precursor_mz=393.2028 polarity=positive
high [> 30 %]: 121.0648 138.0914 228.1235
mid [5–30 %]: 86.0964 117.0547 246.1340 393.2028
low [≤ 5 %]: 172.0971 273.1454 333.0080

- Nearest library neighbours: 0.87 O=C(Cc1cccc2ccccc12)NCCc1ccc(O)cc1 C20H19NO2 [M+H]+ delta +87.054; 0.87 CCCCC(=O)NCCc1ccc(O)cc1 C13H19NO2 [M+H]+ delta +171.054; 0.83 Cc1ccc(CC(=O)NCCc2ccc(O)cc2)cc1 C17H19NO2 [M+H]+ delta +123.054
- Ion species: [M+H]+
- Formula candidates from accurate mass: C12H26FN10O2P (-1.7 ppm), C20H28N2O6 (+2.0 ppm), C19H23F3N6 (+4.8 ppm); 49 CHNOPSFCl formulas within 5 ppm
- Top-ranked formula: C20H28N2O6
- Exercise: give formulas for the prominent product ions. 273.1454 C12H21N2O5+, 228.1235 C11H18NO4+, 138.0914 C8H12NO+, 121.0648 C8H9O+, 117.0547 C5H9O3+, 86.0964 C5H12N+
- Characteristic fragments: 86.0964 = leucine/isoleucine immonium
- Tentative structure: C(C)(C)CC(NC(=O)C1OC1C(=O)OCC)C(=O)NCCc1ccc(O)cc1
- What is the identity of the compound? JPM-OEt
- Instrument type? Orbitrap ID-X
- Energy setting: 20% (normalized)
